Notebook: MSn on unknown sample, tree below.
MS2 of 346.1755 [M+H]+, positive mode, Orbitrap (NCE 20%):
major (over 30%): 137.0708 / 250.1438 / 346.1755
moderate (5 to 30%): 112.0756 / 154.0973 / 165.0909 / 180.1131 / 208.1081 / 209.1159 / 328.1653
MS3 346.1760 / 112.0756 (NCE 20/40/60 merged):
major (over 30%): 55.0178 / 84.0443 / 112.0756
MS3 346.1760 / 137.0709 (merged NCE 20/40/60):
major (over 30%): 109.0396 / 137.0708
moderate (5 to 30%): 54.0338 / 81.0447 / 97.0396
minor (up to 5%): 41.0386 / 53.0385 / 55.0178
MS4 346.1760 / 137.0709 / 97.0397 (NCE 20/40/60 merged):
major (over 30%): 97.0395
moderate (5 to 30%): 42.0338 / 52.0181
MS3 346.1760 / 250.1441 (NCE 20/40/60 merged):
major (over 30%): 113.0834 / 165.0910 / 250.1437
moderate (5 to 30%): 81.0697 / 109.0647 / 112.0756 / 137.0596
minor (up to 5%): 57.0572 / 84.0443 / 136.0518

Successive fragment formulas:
C18H24N3O4+, minus C12H14N2O3 gives C6H10NO+
C18H24N3O4+, minus C11H15NO3 gives C7H9N2O+, minus C3H4 gives C4H5N2O+
C18H24N3O4+, minus C4H4N2O gives C14H20NO3+
formula: C18H23N3O4
smiles: CCOc1ccc(OC(C)C(=O)NCCCn2ncccc2=O)cc1
